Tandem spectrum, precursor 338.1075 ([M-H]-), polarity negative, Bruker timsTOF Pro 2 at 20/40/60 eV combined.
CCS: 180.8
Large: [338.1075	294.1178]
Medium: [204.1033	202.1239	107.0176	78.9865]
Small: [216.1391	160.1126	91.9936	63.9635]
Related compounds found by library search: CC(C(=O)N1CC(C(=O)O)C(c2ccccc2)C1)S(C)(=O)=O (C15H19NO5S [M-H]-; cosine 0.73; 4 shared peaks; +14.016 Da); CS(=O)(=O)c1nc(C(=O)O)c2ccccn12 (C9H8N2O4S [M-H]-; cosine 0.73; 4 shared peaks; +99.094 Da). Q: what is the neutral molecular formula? C16H21NO5S. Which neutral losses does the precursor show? CO2 (carbon dioxide) to 294.1178. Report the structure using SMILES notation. CC(C(=O)N1CCC(c2ccccc2C(=O)O)CC1)S(C)(=O)=O.
